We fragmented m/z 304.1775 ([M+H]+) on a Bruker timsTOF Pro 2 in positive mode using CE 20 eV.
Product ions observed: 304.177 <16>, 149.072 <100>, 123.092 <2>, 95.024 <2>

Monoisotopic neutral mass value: 303.1695. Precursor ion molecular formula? C15H22N5O2+. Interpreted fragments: 149.072 C8H9N2O+. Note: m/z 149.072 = C8H9N2O+. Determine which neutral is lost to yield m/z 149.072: C7H13N3O. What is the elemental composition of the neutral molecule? C15H21N5O2. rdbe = 8. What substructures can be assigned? amide, urea, piperidine, pyrazole. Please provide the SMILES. CN1C(=O)NC2CN(C(=O)c3cnn(C4CCC4)c3)CCC21.
